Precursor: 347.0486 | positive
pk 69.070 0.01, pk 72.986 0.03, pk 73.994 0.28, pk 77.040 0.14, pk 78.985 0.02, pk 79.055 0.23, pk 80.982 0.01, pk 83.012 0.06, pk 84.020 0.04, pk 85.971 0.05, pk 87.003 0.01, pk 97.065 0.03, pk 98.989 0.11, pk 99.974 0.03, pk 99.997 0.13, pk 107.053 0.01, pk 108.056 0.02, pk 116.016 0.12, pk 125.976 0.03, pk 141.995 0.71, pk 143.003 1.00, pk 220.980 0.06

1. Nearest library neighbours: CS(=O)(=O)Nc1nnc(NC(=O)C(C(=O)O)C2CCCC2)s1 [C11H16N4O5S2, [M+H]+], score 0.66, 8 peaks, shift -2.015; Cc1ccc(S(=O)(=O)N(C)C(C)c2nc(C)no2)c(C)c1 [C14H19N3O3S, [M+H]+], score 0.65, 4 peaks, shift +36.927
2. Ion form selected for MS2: [M+H]+
3. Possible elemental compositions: C13H9F3N2O6 (+0.2 ppm), C11H14N4O5S2 (+2.2 ppm), C13H13Cl2FN4O2 (+3.9 ppm), C21H8F2O3 (-8.2 ppm), C16H20Cl2S2 (+8.6 ppm); 134 CHNOPSFCl formulas within 10 ppm
4. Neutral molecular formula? C11H14N4O5S2
5. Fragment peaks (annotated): 143.003 C3H3N4OS+, 99.997 C2H2N3S+, 83.012 C4H3O2+, 79.055 C6H7+, 77.040 C6H5+
6. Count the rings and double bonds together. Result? 7
7. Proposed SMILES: CS(=O)(=O)Nc1nnc(NC(=O)C2(C(=O)O)CC=CCC2)s1
8. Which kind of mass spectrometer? Bruker timsTOF Pro 2
9. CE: 60 eV
10. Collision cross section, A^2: 251.9
